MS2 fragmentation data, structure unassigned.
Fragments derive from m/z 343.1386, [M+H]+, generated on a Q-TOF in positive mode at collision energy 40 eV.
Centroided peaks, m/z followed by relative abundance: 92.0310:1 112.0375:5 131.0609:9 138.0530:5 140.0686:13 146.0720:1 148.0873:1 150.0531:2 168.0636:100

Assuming [M+H]+, what neutral mass results? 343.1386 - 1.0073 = 342.1313 Da.
Formula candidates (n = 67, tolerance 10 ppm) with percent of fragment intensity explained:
C15H17F3N4O2 +2.8 ppm, 100%
C13H14N10O2 +3.5 ppm, 100%
C17H18N4O4 -4.3 ppm, 100%
Both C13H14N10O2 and C15H17F3N4O2 rationalize the MS/MS pattern to the same extent, and the correct formula is C15H17F3N4O2 (+2.8 ppm, RDBE 8).
Going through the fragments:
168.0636 C6H9F3NO+, loss of C9H9N3O
140.0686 C5H9F3N+, loss of C10H9N3O2
138.0530 C5H7F3N+, loss of C10H11N3O2
131.0609 C8H7N2+, loss of C7H11F3N2O2
112.0375 C3H5F3N+, loss of C12H13N3O2
Possible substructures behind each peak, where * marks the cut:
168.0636 *C1COCCN1CC(F)(F)F
131.0609 *Cc1nc2ccccc2[nH]1
112.0375 *CN(*)CC(F)(F)F
Confirmed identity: N-[(1H-1,3-benzodiazol-2-yl)methyl]-4-(2,2,2-trifluoroethyl)morpholine-3-carboxamide, C15H17F3N4O2, O=C(NCc1nc2ccccc2[nH]1)C1COCCN1CC(F)(F)F
